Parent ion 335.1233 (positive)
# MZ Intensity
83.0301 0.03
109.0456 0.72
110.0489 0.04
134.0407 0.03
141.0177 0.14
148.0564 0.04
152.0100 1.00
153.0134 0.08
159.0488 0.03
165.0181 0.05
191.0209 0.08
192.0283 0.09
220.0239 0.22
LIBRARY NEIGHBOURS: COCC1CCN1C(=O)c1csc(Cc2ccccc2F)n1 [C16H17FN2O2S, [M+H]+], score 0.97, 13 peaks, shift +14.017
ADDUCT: [M+H]+
FORMULA: C17H19FN2O2S
FRAGMENTS: 220.0239 C11H7FNOS+, 192.0283 C10H7FNS+, 109.0456 C7H6F+
SMILES: CC1(C)CN(C(=O)c2csc(Cc3ccccc3F)n2)CCO1
INSTRUMENT: Bruker timsTOF Pro 2
COLLISION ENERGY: 60 eV
CCS: 177.7
